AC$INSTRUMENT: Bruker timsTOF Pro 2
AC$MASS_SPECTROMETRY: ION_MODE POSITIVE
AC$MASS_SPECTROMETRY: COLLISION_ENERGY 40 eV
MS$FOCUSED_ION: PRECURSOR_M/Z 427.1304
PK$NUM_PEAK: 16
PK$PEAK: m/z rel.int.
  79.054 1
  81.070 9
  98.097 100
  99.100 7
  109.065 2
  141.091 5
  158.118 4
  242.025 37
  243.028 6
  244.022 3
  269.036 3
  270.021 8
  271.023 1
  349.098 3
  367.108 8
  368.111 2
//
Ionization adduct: [M+H]+
Predicted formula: C20H21F3N2O3S
Assigned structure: COC(=O)C1(NC(=O)Cc2csc(-c3ccc(C(F)(F)F)cc3)n2)CCCCC1
